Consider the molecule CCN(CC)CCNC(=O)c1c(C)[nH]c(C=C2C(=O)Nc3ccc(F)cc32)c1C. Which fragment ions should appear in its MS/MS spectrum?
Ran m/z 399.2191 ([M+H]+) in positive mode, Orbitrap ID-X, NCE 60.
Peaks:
    100.1120:12
    186.0714:4
    189.0459:11
    200.0871:5
    210.0714:11
    214.0664:15
    227.0980:11
    228.0820:5
    237.0823:9
    238.0662:45
    240.0694:7
    254.1088:10
    255.0927:38
    282.1038:9
    283.0876:100
    326.1299:4
